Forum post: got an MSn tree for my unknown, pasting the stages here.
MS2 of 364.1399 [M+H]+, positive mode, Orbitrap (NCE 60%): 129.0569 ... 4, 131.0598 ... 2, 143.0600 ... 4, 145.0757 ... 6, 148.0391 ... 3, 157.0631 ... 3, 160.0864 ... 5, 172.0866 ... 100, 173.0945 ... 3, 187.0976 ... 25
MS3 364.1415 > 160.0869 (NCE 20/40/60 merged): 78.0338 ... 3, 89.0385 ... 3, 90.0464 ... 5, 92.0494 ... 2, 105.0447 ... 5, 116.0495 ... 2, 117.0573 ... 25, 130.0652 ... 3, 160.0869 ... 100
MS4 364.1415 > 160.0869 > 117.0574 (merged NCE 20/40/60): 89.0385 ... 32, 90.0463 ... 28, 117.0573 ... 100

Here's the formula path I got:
C19H18N5O3+ -(C10H8N2O3)-> C9H10N3+ -(CH3N2)-> C8H7N+
Write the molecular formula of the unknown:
C19H17N5O3
Can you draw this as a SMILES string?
Cn1nc(-c2cccnc2)cc1CNC(=O)Cn1c(=O)oc2ccccc21
